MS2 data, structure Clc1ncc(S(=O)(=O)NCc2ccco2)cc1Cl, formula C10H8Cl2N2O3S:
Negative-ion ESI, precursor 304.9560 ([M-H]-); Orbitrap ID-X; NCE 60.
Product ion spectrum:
          ProductMz  Relative intensity
             63.962                  35
             64.970                  88
             67.019                  14
            145.957                 100
            160.968                  18
            161.952                   5
